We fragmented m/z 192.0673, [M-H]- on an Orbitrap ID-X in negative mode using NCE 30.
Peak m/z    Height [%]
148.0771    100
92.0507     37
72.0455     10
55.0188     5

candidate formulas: C7H12FNO4 (-2.4 ppm), C10H11NO3 (+3.5 ppm), C8H13F2NS (+4.7 ppm)
formula: C10H11NO3
fragments: 148.0771 C9H10NO-, 92.0507 C6H6N-, 72.0455 C3H6NO-, 55.0188 C3H3O-
neutral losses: CO2 (carbon dioxide) to 148.0771
smiles: CCC(=O)Nc1cccc(C(=O)O)c1
